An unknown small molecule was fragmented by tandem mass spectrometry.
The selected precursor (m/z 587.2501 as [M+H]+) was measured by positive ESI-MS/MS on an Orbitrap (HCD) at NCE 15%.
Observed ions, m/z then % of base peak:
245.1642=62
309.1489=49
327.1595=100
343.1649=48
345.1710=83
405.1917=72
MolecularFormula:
C31H38O11
Ontology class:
Lipids and lipid-like molecules > Prenol lipids > Diterpenoids
Substructures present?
ester; ketone; alcohol; benzene ring
2D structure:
CC(=O)OC1C(=O)C2(C)C(O)CC3OCC3(OC(C)=O)C2C(OC(=O)c2ccccc2)C2(O)CC(O)C(C)=C1C2(C)C
Identify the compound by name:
Baccatin III
Biological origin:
Taxus cuspidata, Taxus baccata, among others
